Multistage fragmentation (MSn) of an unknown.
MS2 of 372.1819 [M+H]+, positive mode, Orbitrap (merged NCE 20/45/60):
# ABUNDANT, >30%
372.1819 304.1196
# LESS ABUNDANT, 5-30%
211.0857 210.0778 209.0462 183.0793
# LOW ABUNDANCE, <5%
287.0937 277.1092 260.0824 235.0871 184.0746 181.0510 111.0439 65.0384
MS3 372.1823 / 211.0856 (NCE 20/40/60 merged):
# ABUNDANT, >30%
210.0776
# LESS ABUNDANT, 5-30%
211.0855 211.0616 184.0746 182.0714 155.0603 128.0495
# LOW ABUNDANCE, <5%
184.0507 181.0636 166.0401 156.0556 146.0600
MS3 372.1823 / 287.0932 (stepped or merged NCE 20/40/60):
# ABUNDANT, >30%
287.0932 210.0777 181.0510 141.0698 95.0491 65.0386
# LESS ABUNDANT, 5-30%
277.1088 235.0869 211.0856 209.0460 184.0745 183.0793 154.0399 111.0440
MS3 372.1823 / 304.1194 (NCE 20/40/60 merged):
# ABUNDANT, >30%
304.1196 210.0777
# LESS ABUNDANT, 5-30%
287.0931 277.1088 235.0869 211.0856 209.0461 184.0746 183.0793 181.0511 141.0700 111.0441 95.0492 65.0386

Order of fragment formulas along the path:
C22H22N5O+, minus C5H11N gives C17H11N4O+
C22H22N5O+, minus C5H8 gives C17H14N5O+
Which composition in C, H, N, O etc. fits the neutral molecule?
C22H21N5O
Elucidated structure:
Nc1ncnc2c1c(-c1ccc(Oc3ccccc3)cc1)nn2C1CCCC1
